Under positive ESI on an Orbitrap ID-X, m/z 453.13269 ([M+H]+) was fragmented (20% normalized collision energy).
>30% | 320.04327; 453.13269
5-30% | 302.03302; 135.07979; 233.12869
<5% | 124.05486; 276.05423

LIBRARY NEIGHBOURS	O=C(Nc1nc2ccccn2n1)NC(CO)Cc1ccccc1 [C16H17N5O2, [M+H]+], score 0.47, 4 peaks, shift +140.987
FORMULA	C23H21ClN4O4
RDBE	15
SMILES	COc1ccccc1CCNC(=O)c1cn(C)c2c(=O)n(-c3ccc(Cl)cc3)c(=O)[nH]c12
